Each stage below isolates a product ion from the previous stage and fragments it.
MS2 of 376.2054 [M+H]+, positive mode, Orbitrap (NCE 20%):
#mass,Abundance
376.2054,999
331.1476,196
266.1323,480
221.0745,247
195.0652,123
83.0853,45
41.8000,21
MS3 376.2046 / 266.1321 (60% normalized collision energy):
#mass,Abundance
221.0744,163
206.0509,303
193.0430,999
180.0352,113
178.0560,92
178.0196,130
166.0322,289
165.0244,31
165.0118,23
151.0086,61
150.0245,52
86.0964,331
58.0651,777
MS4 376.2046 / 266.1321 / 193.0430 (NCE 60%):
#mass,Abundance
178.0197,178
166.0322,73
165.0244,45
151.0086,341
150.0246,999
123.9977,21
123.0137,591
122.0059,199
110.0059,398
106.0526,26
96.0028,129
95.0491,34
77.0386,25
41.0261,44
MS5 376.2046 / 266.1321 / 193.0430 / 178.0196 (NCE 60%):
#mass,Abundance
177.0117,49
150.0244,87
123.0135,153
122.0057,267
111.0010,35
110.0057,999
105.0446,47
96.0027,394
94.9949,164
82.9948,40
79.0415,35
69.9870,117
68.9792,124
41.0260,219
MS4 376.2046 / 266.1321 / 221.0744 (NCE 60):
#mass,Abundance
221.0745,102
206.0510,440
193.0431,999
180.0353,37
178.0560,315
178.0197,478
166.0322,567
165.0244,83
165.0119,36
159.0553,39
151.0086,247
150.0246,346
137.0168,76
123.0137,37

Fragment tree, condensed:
C20H30N3O2S+, minus C7H10O gives C13H20N3OS+, minus C4H11N gives C9H9N2OS+, minus CH3 gives C8H6N2OS+
C20H30N3O2S+, minus C7H10O gives C13H20N3OS+, minus C2H7N gives C11H13N2OS+
Q: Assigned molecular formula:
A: C20H29N3O2S
Q: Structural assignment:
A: COc1ccc2sc(N(CCCN(C)C)C(=O)C3CCCCC3)nc2c1
